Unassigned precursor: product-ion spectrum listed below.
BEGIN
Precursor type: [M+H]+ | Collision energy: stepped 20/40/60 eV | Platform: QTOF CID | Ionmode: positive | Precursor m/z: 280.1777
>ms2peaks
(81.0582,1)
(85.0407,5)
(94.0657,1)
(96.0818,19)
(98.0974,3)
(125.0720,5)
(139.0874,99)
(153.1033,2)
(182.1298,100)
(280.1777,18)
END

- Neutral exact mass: 279.1695
- formula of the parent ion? C13H22N5O2+
- Which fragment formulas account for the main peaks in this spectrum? 182.1298 C9H16N3O+, 139.0874 C7H11N2O+, 125.0720 C6H9N2O+, 98.0974 C6H12N+, 96.0818 C6H10N+, 85.0407 C3H5N2O+
- Assign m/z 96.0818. C6H10N+
- Neutral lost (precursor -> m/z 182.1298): C4H6N2O
- Molecular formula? C13H21N5O2
- Unsaturation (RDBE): 6
- Please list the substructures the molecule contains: tertiary amine, urea, piperidine
- Deduced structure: CCc1noc(CN2CCC(N3CCNC3=O)CC2)n1
